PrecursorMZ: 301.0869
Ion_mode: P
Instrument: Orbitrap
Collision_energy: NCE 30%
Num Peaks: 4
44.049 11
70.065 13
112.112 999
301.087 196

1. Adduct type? [M+H]+
2. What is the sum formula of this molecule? C14H18Cl2N2O
3. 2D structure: CC1CCN(CC(=O)Nc2cc(Cl)cc(Cl)c2)CC1
